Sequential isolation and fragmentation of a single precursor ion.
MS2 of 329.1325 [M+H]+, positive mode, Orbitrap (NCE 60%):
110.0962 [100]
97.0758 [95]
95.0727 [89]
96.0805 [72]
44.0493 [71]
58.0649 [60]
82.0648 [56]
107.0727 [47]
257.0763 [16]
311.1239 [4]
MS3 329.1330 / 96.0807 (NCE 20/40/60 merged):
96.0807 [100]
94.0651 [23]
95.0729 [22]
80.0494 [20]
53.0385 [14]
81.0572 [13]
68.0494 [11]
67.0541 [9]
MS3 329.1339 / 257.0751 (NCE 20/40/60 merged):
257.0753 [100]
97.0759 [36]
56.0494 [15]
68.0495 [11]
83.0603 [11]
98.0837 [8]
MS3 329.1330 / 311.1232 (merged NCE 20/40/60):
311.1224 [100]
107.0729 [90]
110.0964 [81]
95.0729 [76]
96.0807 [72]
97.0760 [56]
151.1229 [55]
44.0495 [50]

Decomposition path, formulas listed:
C15H22FN2O3S+, minus C9H12FNO3S gives C6H10N+
C15H22FN2O3S+, minus C4H8O gives C11H14FN2O2S+
C15H22FN2O3S+, minus H2O gives C15H20FN2O2S+
- Which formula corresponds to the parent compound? C15H21FN2O3S
- Predicted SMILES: O=S(=O)(c1cccc(F)c1)N1CCN(CC(O)C2CC2)CC1
